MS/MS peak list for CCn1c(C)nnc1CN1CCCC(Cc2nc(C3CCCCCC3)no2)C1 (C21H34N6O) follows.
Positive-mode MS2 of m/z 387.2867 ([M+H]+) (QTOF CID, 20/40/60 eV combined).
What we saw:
387.2875 888 C21H35N6O+
276.2081 999 C16H26N3O+
180.1140 238 C9H14N3O+
151.1236 92 C9H15N2+
138.0922 45
126.0921 188
110.0972 52 C7H12N+
97.1019 37 C7H13+
96.0813 28 C6H10N+
